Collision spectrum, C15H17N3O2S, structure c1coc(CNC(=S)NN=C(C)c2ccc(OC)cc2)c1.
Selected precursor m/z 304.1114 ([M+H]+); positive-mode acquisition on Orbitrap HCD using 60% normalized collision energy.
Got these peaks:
(53.038 | 19)
(81.033 | 100)
(95.049 | 2)
(134.060 | 11)
(148.075 | 2)
(149.083 | 4)
